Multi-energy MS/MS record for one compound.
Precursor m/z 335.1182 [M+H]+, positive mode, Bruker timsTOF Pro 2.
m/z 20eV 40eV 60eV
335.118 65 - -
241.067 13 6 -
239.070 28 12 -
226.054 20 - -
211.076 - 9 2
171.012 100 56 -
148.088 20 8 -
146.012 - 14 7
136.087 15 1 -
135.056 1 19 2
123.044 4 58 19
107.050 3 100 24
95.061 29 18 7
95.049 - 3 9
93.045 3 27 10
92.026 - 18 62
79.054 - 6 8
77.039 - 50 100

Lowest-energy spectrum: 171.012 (C7H7O3S+) on top. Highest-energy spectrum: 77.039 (C6H5+) on top.
Q: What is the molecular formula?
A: C15H18N4O3S
Q: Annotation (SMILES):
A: COc1ccc(S(=O)(=O)N2CC(NCc3cncnc3)C2)cc1
